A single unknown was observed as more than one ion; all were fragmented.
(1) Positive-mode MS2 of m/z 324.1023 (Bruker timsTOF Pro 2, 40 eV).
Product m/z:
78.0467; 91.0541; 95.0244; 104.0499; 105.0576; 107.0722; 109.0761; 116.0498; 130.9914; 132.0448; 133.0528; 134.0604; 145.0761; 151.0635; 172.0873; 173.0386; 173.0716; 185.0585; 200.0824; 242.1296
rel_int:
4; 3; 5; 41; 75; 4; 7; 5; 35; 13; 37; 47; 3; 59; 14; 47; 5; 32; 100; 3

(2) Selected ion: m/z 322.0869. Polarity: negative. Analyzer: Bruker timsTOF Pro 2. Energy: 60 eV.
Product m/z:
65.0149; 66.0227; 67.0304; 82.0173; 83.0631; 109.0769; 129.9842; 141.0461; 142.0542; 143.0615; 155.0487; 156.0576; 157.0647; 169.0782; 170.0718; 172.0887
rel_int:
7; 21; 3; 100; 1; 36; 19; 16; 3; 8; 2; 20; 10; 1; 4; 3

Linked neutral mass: 323.0950 from 324.1023 as [M+H]+, 323.0942 from 322.0869 as [M-H]-
Q: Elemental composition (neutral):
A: C14H17N3O4S
Q: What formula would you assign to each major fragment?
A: from the [M-H]- precursor, 129.9842 C3H2N2O2S-; 109.0769 C6H9N2-; 66.0227 C3H2N2-; 65.0149 C3HN2-
Q: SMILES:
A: CC(C)n1cnc(S(=O)(=O)N(C)c2ccccc2C(=O)O)c1
